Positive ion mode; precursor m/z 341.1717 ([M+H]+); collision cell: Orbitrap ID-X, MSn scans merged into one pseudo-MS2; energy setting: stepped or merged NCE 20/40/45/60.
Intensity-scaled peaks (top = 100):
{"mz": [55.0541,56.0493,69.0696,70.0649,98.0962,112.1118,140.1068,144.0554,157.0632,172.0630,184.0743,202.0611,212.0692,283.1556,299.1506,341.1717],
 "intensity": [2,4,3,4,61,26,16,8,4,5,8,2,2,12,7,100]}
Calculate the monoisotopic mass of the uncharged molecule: 340.1648
Elemental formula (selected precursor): C17H21N6O2+
Can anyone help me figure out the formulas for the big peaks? 140.1068 C8H14NO+; 112.1118 C7H14N+; 98.0962 C6H12N+
Anyone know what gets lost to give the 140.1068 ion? C9H7N5O
Molecular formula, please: C17H20N6O2
Proposed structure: CC1CCCN(C(=O)Cn2c(-c3nonc3N)nc3ccccc32)C1
